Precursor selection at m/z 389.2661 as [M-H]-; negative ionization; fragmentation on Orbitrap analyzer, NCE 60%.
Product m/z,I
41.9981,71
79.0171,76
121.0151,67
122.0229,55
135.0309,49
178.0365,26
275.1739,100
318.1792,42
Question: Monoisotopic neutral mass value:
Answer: 390.2743
Question: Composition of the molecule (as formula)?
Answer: C20H34N6O2
Question: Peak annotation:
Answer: 318.1792 C15H22N6O2-; 178.0365 C6H4N5O2-; 135.0309 C5H3N4O-; 41.9981 CNO-
Question: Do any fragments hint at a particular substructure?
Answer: 41.9981 = cyanate
Question: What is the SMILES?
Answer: CCCC(C)Oc1nc(N)c2[nH]c(=O)n(CCCCCN3CCCCC3)c2n1
